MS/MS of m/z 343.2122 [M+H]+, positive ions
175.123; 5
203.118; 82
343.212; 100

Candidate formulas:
C19H26N4O2 (-1.9 ppm), C16H32F2O3S (+2.6 ppm), C11H28ClFN8O (-2.7 ppm); 18 CHNOPSFCl formulas within 5 ppm
Top-ranked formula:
C19H26N4O2
Structure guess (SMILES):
Cc1ccc(N2CCC(C(=O)N3CCN(C4CC4)C(=O)C3)CC2)nc1
Substance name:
1-cyclopropyl-4-[1-(5-methylpyridin-2-yl)piperidine-4-carbonyl]piperazin-2-one
Instrument:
Orbitrap ID-X
Collision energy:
20% (normalized)
